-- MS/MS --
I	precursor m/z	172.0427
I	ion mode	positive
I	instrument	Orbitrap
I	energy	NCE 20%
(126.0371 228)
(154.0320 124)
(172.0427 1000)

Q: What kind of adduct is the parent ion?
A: [M+H]+
Q: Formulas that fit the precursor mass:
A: C7H9NO2S (+0.1 ppm), C5H3F2N5 (-1.3 ppm)
Q: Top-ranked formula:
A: C7H9NO2S
Q: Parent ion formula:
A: C7H10NO2S+
Q: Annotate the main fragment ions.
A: 154.0320 C7H8NOS+; 126.0371 C6H8NS+
Q: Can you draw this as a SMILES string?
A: CC(C)c1scnc1C(=O)O
